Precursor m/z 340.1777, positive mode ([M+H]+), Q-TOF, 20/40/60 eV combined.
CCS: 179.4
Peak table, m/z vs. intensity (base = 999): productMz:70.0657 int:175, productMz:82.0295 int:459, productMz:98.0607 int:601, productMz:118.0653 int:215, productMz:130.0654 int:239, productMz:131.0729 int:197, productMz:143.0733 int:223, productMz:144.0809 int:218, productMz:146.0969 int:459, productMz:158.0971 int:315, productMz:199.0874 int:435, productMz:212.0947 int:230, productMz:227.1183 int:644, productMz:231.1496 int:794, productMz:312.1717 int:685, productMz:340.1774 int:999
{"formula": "C18H21N5O2", "smiles": "c12ccccc1C(CCN1CCCC1=O)CN2C(=O)c1cnnn1C"}
